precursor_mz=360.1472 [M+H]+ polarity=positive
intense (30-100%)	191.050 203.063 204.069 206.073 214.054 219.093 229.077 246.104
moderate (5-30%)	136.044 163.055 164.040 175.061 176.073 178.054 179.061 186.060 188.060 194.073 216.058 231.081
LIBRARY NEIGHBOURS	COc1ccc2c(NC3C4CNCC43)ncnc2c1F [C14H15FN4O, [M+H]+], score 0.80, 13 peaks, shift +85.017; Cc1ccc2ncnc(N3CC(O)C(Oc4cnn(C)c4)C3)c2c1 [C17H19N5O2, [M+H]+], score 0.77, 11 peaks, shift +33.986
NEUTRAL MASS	359.1394
FORMULA	C17H18FN5O3
FRAGMENTS	246.104 C13H13FN3O+, 229.077 C13H10FN2O+, 216.058 C11H7FN3O+, 206.073 C10H9FN3O+, 203.063 C11H8FN2O+, 194.073 C9H9FN3O+, 188.060 C10H7FN3+, 136.044 C7H5FN2+
GROUPS	alcohol; methoxy; benzene ring; pyrrolidine; pyrazole; pyrimidine; aryl fluoride
SMILES	O(c1cnn(C)c1)C1CN(c2ncnc3c(F)c(OC)ccc23)CC1O
INSTRUMENT	Bruker timsTOF Pro 2
COLLISION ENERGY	60 eV
CCS	186.1
